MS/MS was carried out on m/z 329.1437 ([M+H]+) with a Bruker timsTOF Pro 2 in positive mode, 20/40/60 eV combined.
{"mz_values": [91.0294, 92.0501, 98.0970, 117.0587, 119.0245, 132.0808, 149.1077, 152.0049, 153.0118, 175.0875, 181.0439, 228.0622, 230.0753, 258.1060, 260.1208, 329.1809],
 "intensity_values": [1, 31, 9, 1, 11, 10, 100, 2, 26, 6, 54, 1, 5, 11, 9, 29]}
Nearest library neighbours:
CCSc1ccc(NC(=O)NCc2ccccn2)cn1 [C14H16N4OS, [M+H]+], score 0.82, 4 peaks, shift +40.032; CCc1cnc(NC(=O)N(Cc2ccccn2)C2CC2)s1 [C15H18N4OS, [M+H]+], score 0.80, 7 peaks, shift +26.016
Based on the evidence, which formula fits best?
C17H20N4OS
Can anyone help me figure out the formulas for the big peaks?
181.0439 C8H9N2OS+; 153.0118 C6H5N2OS+; 149.1077 C9H13N2+; 119.0245 C6H3N2O+; 92.0501 C6H6N+
Calculate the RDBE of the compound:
10
Inferred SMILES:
CCSc1ccc(NC(=O)N(Cc2ccccn2)C2CC2)cn1
Library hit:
1-cyclopropyl-3-[6-(ethylsulfanyl)pyridin-3-yl]-1-[(pyridin-2-yl)methyl]urea
